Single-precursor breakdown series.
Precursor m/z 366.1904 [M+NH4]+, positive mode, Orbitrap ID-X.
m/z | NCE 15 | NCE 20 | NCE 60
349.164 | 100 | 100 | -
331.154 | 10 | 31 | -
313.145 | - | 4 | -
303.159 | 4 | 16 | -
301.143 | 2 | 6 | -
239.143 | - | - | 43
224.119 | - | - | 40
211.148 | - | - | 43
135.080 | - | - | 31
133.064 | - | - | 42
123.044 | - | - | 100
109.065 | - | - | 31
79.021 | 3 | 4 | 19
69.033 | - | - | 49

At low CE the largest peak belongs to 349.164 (C19H25O6+); by high CE, 123.044 (C7H7O2+) is largest.
Fragments	349.164 C19H25O6+; 331.154 C19H23O5+; 303.159 C18H23O4+; 239.143 C17H19O+; 224.119 C16H16O+; 211.148 C16H19+; 135.080 C9H11O+; 133.064 C9H9O+
Formula	C19H24O6
Class	Steroids and steroid derivatives / Steroid lactones
Np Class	Terpenoids / Triterpenoids / Quassinoids
Smiles	CC1=CC(=O)C(O)C2(C)C1CC(=O)C1(C)C3C(=O)OC(C3C)C(O)C12
Name	Eurycomalactone
